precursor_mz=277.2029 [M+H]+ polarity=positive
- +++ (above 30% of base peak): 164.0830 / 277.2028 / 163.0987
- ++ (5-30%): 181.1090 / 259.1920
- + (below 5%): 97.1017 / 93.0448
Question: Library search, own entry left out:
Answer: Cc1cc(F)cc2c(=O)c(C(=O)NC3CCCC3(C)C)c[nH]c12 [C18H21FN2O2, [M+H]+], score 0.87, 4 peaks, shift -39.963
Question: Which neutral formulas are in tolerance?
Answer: C15H24N4O (+2.2 ppm), C15H32S2 (+3.9 ppm), C14H28O5 (+7.1 ppm), C12H28N4OS (-10.0 ppm); 8 CHNOPSFCl formulas within 10 ppm
Question: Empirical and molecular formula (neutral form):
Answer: C15H24N4O
Question: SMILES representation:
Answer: Cc1nccc(C(=O)NCCNC2CCCCCC2)n1
Question: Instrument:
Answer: Bruker timsTOF Pro 2
Question: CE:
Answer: 20 eV
Question: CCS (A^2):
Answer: 173.0
